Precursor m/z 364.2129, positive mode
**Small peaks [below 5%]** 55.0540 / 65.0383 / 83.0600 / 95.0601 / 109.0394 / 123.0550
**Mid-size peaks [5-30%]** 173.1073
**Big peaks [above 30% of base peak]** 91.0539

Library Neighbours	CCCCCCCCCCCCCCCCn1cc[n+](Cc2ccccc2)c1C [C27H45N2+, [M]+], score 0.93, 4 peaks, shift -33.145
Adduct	[M+H]+
Formula	C21H25N5O
Precursor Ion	C21H26N5O+
Fragments	173.1073 C11H13N2+, 123.0550 C6H7N2O+, 91.0539 C7H7+
Smiles	Cn1cc(C(=O)Nc2cnn(Cc3ccccc3)c2)c(C2CCCCC2)n1
Instrument	Orbitrap ID-X
Collision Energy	NCE 60
